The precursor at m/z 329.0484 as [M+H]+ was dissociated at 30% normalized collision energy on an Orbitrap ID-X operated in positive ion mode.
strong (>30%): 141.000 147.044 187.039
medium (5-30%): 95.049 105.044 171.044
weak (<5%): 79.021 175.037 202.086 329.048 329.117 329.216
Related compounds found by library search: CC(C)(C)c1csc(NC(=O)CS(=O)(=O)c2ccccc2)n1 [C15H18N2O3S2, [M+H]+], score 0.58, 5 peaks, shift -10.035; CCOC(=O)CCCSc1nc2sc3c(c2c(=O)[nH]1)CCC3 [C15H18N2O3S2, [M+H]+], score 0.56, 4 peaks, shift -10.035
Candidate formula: C17H12O5S
Which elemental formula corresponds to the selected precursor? C17H13O5S+
For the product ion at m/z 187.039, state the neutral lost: C6H6O2S
Any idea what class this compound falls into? Phenylpropanoids and polyketides > Coumarins and derivatives
SMILES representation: O=C(CS(=O)(=O)c1ccccc1)c1cc2ccccc2oc1=O
Which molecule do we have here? 3-[2-(benzenesulfonyl)acetyl]chromen-2-one
